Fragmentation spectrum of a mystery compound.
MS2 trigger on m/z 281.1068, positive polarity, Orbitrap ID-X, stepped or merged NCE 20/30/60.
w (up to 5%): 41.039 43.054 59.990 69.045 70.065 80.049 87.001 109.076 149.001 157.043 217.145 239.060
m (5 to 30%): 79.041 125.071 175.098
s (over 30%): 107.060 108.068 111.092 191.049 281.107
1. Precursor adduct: [M+H]+
2. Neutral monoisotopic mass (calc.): 280.0994
3. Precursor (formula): C12H17N4O2S+
4. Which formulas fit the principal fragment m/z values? 111.092 C6H11N2+; 108.068 C6H8N2+; 107.060 C6H7N2+
5. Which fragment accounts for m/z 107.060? C6H7N2+
6. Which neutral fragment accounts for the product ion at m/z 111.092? C6H6N2O2S
7. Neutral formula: C12H16N4O2S
8. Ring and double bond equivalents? 7
9. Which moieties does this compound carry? aniline nitrogen, sulfonamide, pyridine, imidazole
10. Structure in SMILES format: c1c(S(=O)(=O)N(C)c2cccnc2)ncn1C(C)C
